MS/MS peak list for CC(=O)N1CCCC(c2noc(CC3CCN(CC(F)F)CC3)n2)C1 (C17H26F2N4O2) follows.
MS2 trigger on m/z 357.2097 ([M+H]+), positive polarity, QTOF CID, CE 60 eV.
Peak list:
strong (>30%): 126.1031 [C6H12N3+] 146.0780 [C7H10F2N+]
medium (5-30%): 83.0498 [C5H7O+] 190.1046
weak (<5%): 80.0499 [C5H6N+] 84.0815 [C5H10N+] 92.0311 [C3H4F2N+] 109.0767 126.0718 [C7H9FN+] 144.0625
CCS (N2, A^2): 174.6
